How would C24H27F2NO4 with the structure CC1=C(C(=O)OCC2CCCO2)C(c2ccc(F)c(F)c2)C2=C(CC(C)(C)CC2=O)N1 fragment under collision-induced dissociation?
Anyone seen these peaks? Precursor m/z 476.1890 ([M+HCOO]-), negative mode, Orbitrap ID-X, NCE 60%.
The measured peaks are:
#mass,Relative intensity,label
113.020,100,C6H3F2-
316.155,39,C18H22NO4-
93.014,9,C6H2F-
188.107,7,C12H14NO-
313.092,5,C18H13F2NO2-
328.116,5,C19H16F2NO2-
214.087,5,C13H12NO2-
216.066,4,C12H10NO3-
187.100,4,C12H13NO-
231.089,3,
300.124,3,C17H18NO4-
170.097,3,C12H12N-
